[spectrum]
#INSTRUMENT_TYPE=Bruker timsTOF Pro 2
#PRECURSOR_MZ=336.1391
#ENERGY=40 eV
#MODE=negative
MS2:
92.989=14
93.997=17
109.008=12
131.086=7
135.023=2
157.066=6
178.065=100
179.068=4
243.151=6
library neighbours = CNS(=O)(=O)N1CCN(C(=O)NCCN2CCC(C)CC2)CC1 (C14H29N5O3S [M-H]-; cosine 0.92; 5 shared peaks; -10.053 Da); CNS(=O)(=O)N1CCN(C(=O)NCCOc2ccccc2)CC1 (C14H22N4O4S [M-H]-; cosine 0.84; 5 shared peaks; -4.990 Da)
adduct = [M-H]-
neutral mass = 337.1460
formula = C16H23N3O3S
smiles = CNS(=O)(=O)N1CCN(C(=O)Cc2ccc3c(c2)CCC3)CC1
